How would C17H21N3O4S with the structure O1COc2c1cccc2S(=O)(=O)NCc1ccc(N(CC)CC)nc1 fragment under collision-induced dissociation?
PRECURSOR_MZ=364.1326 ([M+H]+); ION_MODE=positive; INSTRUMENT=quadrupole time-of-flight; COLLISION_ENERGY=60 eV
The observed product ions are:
over 30%:
107.0608 [C6H7N2+]	122.0748	135.0921 [C8H11N2+]	150.1045
5 to 30%:
78.0343 [C5H4N+]	80.0502 [C5H6N+]	94.0533	95.0610	105.0453 [C6H5N2+]	106.0528 [C6H6N2+]	120.0559	121.0713	123.0915 [C7H11N2+]	134.0717	148.0874 [C8H10N3+]	149.1076 [C9H13N2+]	178.1337 [C10H16N3+]
up to 5%:
119.0606 [C7H7N2+]	120.0686 [C7H8N2+]	133.0766 [C8H9N2+]
CCS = 190.2
